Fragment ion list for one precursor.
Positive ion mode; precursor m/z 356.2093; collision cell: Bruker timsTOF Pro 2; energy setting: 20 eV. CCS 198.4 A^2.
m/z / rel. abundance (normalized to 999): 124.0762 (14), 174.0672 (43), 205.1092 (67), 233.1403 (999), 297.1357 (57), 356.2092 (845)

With [M+H]+ as the ion type, we get M = 356.2093 - 1.0073 = 355.2020.
Accurate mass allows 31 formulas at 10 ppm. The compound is C19H25N5O2 (+3.4 ppm, 10 rings plus double bonds).
Assign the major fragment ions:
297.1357 C16H17N4O2+, loss of C3H9N
233.1403 C12H17N4O+, loss of C7H9NO
205.1092 C10H13N4O+, loss of C9H13NO
174.0672 C9H8N3O+, loss of C10H18N2O
Fragment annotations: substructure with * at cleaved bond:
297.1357 *C(=O)c1ccc(N2CCC(Oc3ccc(CC)cn3)C2)nn1
233.1403 *C1CCN(c2ccc(C(=O)NC(C)C)nn2)C1
174.0672 *C(=O)c1ccc(N2CCC(*)C2)nn1
Formula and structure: C19H25N5O2; CCc1ccc(OC2CCN(c3ccc(C(=O)NC(C)C)nn3)C2)nc1
